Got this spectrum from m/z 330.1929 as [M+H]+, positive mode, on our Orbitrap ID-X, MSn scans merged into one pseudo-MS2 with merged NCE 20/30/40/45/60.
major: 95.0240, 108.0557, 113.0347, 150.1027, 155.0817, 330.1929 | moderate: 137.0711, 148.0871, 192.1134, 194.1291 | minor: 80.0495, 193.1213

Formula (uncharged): C17H23N5O2
Candidate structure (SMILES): CC(C)n1ccc(C(=O)N(C)c2ccc(N3CCOCC3)nc2)n1
